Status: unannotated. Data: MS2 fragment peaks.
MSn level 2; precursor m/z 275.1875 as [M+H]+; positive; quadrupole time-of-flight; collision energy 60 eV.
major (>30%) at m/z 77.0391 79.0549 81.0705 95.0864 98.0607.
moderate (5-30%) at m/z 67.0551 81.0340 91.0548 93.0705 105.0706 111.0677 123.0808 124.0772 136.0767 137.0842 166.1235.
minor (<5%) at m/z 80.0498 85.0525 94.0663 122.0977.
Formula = C15H22N4O
Smiles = C1CCC2(C1)CC2C(=O)NCCn1cnnc1C1CC1
Name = N-[2-(3-cyclopropyl-4H-1,2,4-triazol-4-yl)ethyl]spiro[2.4]heptane-1-carboxamide
